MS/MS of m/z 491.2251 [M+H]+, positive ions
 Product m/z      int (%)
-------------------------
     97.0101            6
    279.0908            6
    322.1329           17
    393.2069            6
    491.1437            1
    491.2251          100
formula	C23H34N6O2S2
fragments	393.2069 C18H29N6O2S+; 322.1329 C14H20N5O2S+; 279.0908 C12H15N4O2S+
smiles	CCCCN(CCNC(=O)C1CCCN(c2nnc(N3CCCC3=O)s2)C1)Cc1cccs1
instrument	Orbitrap ID-X
collision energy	NCE 20%
